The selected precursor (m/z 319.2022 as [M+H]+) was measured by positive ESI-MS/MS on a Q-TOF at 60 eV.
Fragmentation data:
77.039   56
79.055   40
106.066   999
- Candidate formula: C18H26N2O3
- Enter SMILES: C(C)(=O)Nc1ccc(CN2CC(CC)OC3(CCOC3)C2)cc1
